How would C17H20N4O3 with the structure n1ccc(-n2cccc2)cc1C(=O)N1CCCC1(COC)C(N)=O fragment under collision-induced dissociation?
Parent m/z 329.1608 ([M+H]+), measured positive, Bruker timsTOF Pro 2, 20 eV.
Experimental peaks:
+++, over 30%	284.1404
++, 5 to 30%	297.1356, 312.1354
CCS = 176.8
